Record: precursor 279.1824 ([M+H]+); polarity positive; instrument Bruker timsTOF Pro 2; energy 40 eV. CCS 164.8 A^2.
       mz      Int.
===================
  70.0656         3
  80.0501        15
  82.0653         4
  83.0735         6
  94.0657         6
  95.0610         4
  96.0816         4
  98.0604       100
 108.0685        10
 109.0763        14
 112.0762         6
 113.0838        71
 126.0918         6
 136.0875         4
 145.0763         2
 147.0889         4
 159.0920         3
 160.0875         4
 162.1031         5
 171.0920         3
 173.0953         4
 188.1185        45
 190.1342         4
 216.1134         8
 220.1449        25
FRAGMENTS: 220.1449 C12H18N3O+, 216.1134 C12H14N3O+, 188.1185 C11H14N3+, 126.0918 C7H12NO+, 109.0763 C6H9N2+, 108.0685 C6H8N2+, 98.0604 C5H8NO+, 80.0501 C5H6N+
FORMULA: C14H22N4O2
RDBE: 6
GROUPS: amide; methoxy; tertiary amine; pyrrolidine; pyrimidine
SMILES: CNC(=O)C1(COC)CCCN1Cc1cc(C)ncn1
